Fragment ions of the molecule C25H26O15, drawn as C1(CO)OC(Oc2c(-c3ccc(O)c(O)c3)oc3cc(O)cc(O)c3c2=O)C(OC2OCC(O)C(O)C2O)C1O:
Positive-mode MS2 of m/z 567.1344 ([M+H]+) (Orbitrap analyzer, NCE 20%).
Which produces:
strong (>30%): 303.0503
medium (5-30%): 73.0280 97.0281 115.0387 133.0493
weak (<5%): 85.0280 157.0493 211.0601 229.0707
